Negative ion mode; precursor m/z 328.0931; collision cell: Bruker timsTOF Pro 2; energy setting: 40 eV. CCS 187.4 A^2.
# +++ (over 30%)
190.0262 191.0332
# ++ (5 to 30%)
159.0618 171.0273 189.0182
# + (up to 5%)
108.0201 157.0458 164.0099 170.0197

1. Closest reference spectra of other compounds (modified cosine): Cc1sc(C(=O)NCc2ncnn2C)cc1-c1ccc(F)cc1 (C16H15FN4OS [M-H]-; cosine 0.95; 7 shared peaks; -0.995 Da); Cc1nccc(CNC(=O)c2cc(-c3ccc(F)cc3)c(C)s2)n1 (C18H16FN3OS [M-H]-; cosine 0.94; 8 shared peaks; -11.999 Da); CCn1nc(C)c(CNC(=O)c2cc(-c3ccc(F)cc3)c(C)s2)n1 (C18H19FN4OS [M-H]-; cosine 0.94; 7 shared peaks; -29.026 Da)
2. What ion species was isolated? [M-H]-
3. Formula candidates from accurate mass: C17H16FN3OS (+1.7 ppm), C8H17ClFN7O4 (-3.3 ppm), C9H20FN5O3S2 (+3.7 ppm), C10H13F2N9S (+6.4 ppm), C12H25ClNO3PS (+6.8 ppm); 60 CHNOPSFCl formulas within 10 ppm
4. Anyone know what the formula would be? C17H16FN3OS
5. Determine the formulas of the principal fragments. 191.0332 C11H8FS-; 190.0262 C11H7FS-; 189.0182 C11H6FS-; 171.0273 C11H7S-
6. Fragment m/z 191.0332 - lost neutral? C6H7N3O
7. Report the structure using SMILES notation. CCn1cc(NC(=O)c2cc(-c3ccc(F)cc3)c(C)s2)cn1
